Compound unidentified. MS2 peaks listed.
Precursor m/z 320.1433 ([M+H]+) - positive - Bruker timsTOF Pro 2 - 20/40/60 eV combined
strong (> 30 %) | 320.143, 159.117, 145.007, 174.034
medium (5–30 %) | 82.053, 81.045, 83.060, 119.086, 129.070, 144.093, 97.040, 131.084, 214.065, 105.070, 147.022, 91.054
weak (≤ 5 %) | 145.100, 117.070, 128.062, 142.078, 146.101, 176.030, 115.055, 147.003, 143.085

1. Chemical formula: C16H21N3O2S
2. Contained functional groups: sulfonamide, benzene ring, pyrrolidine, pyrazole
3. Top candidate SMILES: Cc1ccc(C2CCN(S(=O)(=O)c3ccnn3C)C2)c(C)c1
4. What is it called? 5-{[3-(2,4-dimethylphenyl)pyrrolidin-1-yl]sulfonyl}-1-methyl-1H-pyrazole
